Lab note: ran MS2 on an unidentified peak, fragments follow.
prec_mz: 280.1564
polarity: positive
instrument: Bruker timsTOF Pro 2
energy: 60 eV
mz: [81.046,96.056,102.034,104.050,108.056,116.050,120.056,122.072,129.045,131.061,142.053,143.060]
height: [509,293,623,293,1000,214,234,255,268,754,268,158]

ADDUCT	[M+H]+
FORMULA	C16H17N5
NAME	4-[4-(pyridazin-3-yl)-1,4-diazepan-1-yl]benzonitrile
SMILES	c1ccc(N2CCCN(c3ccc(C#N)cc3)CC2)nn1
